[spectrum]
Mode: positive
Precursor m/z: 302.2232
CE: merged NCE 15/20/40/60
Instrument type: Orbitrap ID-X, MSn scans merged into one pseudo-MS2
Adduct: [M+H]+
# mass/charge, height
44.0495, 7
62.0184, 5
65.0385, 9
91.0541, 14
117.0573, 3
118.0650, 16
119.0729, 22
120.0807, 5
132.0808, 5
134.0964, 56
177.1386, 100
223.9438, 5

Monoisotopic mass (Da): 301.2154. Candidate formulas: C18H27N3O (+1.7 ppm), C15H28FN3O2 (-2.1 ppm), C16H32NO2P (-3.8 ppm); 5 CHNOPSFCl formulas within 5 ppm. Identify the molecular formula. C18H27N3O. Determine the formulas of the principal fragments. 177.1386 C11H17N2+; 134.0964 C9H12N+; 119.0729 C8H9N+; 118.0650 C8H8N+; 91.0541 C7H7+. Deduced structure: Cc1cccc(N2CCN(C(=O)NC3CCCCC3)CC2)c1. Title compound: N-cyclohexyl-4-(3-methylphenyl)-1-piperazinecarboxamide.
